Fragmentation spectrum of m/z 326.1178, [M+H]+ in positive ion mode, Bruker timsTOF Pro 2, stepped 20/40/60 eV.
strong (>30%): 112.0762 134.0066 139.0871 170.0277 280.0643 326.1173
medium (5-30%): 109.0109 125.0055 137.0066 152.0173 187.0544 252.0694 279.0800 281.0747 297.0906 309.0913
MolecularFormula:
C14H19N3O4S
Candidate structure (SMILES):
CC1(C(=O)NCc2ccccc2S(N)(=O)=O)CCC(=O)NC1
Common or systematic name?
3-methyl-6-oxo-N-[(2-sulfamoylphenyl)methyl]piperidine-3-carboxamide
